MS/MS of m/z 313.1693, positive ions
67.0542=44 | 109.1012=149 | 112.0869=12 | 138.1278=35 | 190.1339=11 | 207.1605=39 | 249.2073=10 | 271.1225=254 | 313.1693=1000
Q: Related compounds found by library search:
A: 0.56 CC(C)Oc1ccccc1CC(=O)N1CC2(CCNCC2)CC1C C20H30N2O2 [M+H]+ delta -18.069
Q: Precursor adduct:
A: [M+H]+
Q: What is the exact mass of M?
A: 312.1620
Q: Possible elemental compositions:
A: C14H24N4O2S (+0.1 ppm), C14H30ClO3P (-0.3 ppm), C15H30Cl2O2 (-0.8 ppm), C22H20N2 (-2.0 ppm); 13 CHNOPSFCl formulas within 5 ppm
Q: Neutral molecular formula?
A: C14H24N4O2S
Q: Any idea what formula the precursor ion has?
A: C14H25N4O2S+
Q: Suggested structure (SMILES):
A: CC(C)n1ncnc1CNS(=O)(=O)CC12CCC(CC1)C2
Q: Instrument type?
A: Orbitrap ID-X
Q: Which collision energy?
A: NCE 20%
